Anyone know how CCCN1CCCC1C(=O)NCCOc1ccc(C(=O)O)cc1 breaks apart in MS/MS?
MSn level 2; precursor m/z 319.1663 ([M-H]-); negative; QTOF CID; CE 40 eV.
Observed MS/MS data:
92.0267 19 C6H4O-
93.0351 100 C6H5O-
137.0239 10 C7H5O3-
CCS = 176.4
